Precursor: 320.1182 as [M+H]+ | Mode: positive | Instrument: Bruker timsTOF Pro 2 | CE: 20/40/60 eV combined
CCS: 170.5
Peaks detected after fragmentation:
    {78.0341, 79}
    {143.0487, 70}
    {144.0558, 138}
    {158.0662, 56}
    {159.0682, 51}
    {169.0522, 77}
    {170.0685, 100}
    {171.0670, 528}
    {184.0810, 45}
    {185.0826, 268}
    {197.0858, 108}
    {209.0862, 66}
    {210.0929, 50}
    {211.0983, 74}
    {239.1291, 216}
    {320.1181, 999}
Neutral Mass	319.1103
Precursor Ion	C14H18N5O2S+
Fragments	239.1291 C14H15N4+, 211.0983 C12H11N4+, 185.0826 C10H9N4+, 171.0670 C9H7N4+, 169.0522 C9H5N4+, 159.0682 C8H7N4+, 144.0558 C8H6N3+
Formula	C14H17N5O2S
Smiles	N#Cc1c(N2CCC(CS(N)(=O)=O)CC2)nc2ccccn12
